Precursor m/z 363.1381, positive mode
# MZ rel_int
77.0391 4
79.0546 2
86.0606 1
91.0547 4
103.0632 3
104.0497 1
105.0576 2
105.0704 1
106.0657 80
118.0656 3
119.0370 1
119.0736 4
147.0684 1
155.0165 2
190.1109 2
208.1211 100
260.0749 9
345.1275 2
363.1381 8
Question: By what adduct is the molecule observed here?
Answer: [M+H]+
Question: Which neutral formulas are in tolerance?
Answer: C15H23FN2O5S (-1.0 ppm), C18H22N2O4S (+2.2 ppm), C17H25F2O2PS (+7.5 ppm), C14H24FN4O2PS (-9.2 ppm); 103 CHNOPSFCl formulas within 10 ppm
Question: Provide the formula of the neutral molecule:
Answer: C18H22N2O4S
Question: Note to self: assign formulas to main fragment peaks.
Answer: 260.0749 C14H14NO2S+, 208.1211 C11H16N2O2+, 119.0736 C8H9N+, 106.0657 C7H8N+, 103.0632 C4H9NO2+, 91.0547 C7H7+, 77.0391 C6H5+
Question: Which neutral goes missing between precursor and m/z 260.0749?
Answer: C4H9NO2
Question: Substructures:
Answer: amide; alcohol; aniline nitrogen; sulfonamide; benzene ring
Question: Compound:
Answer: N-(2-hydroxyethyl)-3-(N-phenyl-4-methylbenzenesulfonamido)propanamide
Question: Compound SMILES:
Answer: Cc1ccc(S(=O)(=O)N(CCC(=O)NCCO)c2ccccc2)cc1
Question: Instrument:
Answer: Bruker timsTOF Pro 2
Question: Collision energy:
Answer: stepped 20/40/60 eV
Question: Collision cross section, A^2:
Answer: 180.9
